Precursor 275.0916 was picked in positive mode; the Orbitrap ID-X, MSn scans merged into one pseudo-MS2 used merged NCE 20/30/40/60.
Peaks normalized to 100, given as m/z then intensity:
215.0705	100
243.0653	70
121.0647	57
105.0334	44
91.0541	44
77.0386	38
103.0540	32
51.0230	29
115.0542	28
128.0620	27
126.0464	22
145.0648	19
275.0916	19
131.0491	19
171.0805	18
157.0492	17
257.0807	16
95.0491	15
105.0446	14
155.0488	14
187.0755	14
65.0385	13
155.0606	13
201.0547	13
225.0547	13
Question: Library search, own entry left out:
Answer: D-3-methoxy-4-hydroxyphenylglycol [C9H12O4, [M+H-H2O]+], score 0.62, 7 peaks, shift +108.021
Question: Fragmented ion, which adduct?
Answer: [M+H]+
Question: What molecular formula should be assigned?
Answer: C15H14O5
Question: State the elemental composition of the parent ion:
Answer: C15H15O5+
Question: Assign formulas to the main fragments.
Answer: 243.0653 C14H11O4+, 215.0705 C13H11O3+, 121.0647 C8H9O+, 105.0334 C7H5O+, 91.0541 C7H7+
Question: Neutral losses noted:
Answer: CH4O (methanol) to 243.0653
Question: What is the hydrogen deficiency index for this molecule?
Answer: 9
Question: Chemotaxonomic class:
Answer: Dihydrofurans / Furanones
Question: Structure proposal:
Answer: COC1=CC(=O)OC1=C(OC)C1OC1c1ccccc1
